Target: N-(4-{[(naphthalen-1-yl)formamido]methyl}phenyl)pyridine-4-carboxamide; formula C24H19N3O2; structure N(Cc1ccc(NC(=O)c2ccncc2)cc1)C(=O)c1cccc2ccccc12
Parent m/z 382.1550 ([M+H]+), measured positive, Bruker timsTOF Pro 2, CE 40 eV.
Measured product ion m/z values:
78.0337=0.12,105.0454=0.05,106.0290=1.00,107.0495=0.63,127.0551=0.03,129.0704=0.03,155.0497=0.17,172.0760=0.04,199.0868=0.05,211.0871=0.44
Collision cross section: 184.0
